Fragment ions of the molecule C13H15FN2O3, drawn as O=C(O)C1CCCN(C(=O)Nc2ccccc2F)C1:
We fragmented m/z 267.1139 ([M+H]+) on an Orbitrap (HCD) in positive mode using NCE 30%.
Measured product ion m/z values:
large (30-100%)	84.080 [C5H10N+] 112.075 [C6H10NO+] 128.070 [C6H10NO2+] 130.086 [C6H12NO2+]
medium (5-30%)	94.065 [C6H8N+] 156.065 [C7H10NO3+] 221.108 [C12H14FN2O+] 249.103 [C13H14FN2O2+]
small (0-5%)	56.049 [C3H6N+] 110.060 [C6H8NO+] 138.035 [C7H5FNO+] 267.113 [C13H16FN2O3+]
